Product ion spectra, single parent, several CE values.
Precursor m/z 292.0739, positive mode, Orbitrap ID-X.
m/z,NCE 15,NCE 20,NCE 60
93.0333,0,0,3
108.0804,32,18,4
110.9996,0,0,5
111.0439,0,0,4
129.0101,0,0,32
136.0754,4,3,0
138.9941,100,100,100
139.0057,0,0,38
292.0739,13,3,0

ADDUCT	[M+H]+
FRAGMENTS	138.9941 C7H4ClO+, 108.0804 C7H10N+
FORMULA	C15H14ClNO3
NAME	zomepirac
SMILES	Cc1cc(CC(=O)O)n(C)c1C(=O)c1ccc(Cl)cc1
